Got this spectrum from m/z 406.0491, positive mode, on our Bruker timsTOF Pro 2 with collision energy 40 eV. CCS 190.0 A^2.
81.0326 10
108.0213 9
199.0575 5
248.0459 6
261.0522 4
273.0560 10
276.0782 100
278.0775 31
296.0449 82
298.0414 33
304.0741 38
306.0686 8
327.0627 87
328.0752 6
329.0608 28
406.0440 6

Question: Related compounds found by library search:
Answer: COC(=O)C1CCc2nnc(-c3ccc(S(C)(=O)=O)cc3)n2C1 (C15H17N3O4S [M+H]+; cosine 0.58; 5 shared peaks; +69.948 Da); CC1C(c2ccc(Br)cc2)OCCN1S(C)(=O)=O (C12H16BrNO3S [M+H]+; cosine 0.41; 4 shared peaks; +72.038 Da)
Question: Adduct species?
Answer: [M+Na]+
Question: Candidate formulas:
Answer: C17H18ClNO5S (+1.2 ppm), C8H18Cl2F2N7O2P (-1.5 ppm), C18H20Cl2NO2P (-2.6 ppm), C9H13F4N3O9 (+2.8 ppm), C13H20ClFN3O3PS (-9.6 ppm); 169 CHNOPSFCl formulas within 10 ppm
Question: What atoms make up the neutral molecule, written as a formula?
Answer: C17H18ClNO5S
Question: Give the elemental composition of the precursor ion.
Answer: C17H18ClNNaO5S+
Question: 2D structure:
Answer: COc1ccc(Cl)c2c1N(C(=O)c1ccc(CS(C)(=O)=O)o1)CCC2
Question: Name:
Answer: 5-chloro-1-[5-(methanesulfonylmethyl)furan-2-carbonyl]-8-methoxy-1,2,3,4-tetrahydroquinoline
